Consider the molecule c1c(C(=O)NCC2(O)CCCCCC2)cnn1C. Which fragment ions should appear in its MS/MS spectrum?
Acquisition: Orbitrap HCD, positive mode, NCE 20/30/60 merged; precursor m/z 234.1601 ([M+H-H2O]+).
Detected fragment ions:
(53.039,2.4) <C4H5+>
(67.054,18.3) <C5H7+>
(81.070,3.1) <C6H9+>
(82.029,2.2) <C4H4NO+>
(109.039,100.0) <C5H5N2O+>
(109.101,7.3) <C8H13+>
(126.066,8.2) <C5H8N3O+>
(138.066,4.3) <C6H8N3O+>
(234.160,25.8) <C13H20N3O+>
